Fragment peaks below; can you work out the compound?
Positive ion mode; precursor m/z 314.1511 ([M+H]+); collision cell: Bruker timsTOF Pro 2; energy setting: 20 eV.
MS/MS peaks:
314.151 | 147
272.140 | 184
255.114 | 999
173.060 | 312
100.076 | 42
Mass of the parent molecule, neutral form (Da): 313.1426
Can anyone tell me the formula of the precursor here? C17H20N3O3+
Q: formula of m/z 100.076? C5H10NO+
Neutral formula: C17H19N3O3
Calculate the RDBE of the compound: 10
What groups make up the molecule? amide; benzene ring; furan
Compound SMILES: CCc1ccc2occ(-c3nc(C(C)(C)NC(C)=O)no3)c2c1
